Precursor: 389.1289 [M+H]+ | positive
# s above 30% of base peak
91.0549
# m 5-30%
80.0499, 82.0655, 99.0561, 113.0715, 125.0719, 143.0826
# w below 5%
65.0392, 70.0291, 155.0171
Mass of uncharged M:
388.1205
Q: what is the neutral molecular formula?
C18H20N4O4S
SMILES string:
Cc1ccc(S(=O)(=O)n2ccc(C(=O)N3CC(N4CCNC4=O)C3)c2)cc1
Which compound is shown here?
1-{1-[1-(4-methylbenzenesulfonyl)-1H-pyrrole-3-carbonyl]azetidin-3-yl}imidazolidin-2-one
Which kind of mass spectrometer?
Bruker timsTOF Pro 2
Which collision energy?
60 eV
Collision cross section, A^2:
194.5
